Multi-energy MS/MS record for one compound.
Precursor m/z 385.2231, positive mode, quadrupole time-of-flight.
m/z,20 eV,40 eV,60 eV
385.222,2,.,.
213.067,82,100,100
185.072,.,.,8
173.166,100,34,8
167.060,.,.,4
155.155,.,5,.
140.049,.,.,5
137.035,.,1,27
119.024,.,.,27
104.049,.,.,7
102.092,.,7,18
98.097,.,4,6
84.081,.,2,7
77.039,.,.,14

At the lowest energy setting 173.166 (C9H21N2O+) is the base peak; at the highest, 213.067 (C12H9N2O2+) is.
1. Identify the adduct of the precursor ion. [M+H]+
2. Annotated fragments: 213.067 C12H9N2O2+; 173.166 C9H21N2O+; 137.035 C6H5N2O2+; 119.024 C6H3N2O+; 102.092 C5H12NO+; 77.039 C6H5+
3. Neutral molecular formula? C21H28N4O3
4. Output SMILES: CCC1CN(C(=O)Nc2ccnc(Oc3ccccc3)c2)CCN1CC(C)O
